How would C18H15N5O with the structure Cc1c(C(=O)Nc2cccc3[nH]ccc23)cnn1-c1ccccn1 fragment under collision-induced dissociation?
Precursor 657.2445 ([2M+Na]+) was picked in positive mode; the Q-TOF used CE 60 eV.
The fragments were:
"109.075","14.2"
"340.117","100.0"
